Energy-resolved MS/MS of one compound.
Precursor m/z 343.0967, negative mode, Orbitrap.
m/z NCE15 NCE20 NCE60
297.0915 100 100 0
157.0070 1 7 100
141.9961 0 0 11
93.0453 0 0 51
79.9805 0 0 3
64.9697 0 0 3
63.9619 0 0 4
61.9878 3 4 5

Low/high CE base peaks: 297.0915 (C13H17N2O4S-) / 157.0070 (C5H5N2O2S-).
{"adduct": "[M+HCOO]-", "fragments": "297.0915 C13H17N2O4S-, 157.0070 C5H5N2O2S-, 141.9961 C5H4NO2S-", "formula": "C13H18N2O4S", "smiles": "O=C(O)C1CCC(CNS(=O)(=O)c2cccnc2)CC1", "name": "(1r,4r)-4-[(pyridine-3-sulfonamido)methyl]cyclohexane-1-carboxylic acid"}
